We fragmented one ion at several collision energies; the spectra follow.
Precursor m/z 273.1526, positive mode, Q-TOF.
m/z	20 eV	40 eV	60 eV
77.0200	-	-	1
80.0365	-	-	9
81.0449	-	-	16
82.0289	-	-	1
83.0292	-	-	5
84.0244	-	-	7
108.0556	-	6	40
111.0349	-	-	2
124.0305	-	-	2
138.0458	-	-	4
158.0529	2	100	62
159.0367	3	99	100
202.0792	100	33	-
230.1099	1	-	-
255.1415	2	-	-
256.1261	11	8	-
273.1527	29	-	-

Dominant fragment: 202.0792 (C8H10F2N3O+) at low energy, 159.0367 (C6H5F2N2O+) at high energy.
1. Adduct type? [M+H]+
2. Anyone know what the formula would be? C12H18F2N4O
3. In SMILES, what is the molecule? Cn1nc(C(=O)N2CCNCC2(C)C)cc1C(F)F
